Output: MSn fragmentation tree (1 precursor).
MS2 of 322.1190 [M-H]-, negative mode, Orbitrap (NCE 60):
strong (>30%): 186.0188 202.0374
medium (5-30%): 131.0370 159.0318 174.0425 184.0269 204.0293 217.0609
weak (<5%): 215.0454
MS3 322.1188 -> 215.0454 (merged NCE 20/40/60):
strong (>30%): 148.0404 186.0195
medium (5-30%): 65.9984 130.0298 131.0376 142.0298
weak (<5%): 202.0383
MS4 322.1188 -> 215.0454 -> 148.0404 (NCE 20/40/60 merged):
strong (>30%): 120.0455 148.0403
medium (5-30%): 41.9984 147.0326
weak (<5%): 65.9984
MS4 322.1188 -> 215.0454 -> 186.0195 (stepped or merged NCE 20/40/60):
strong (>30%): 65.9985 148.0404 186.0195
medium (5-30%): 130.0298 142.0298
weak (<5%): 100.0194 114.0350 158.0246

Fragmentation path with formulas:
C18H16N3O3- -(C7H9N)-> C11H7N2O3- -(CH3N)-> C10H4NO3-
Which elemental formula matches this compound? C18H17N3O3
Deduced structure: COc1ccc2c(=O)c(C(=O)NCCc3ccccn3)c[nH]c2c1
